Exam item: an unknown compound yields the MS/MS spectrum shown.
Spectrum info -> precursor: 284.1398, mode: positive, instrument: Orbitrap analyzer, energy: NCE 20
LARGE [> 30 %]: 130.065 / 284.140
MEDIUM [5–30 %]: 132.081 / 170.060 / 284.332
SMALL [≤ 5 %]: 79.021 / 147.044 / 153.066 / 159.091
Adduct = [M+H]+
Formula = C16H17N3O2
Class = Organic acids and derivatives > Carboxylic acids and derivatives > Amino acids, peptides, and analogues
Smiles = O=C1NC(Cc2c[nH]c3ccccc23)C(=O)N2CCCC12
Main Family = Trichocomaceae
